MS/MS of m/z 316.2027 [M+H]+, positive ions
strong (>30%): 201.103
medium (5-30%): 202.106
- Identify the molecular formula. C18H25N3O2
- Peak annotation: 201.103 C12H13N2O+
- how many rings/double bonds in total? 8
- SMILES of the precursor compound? Cc1c(CNCCC2CCCO2)c(=O)n(-c2ccccc2)n1C
- Which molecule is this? 1,5-dimethyl-4-({[2-(oxolan-2-yl)ethyl]amino}methyl)-2-phenyl-2,3-dihydro-1H-pyrazol-3-one
- Instrument: Bruker timsTOF Pro 2
- Which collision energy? 20 eV
- Collision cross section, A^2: 180.4
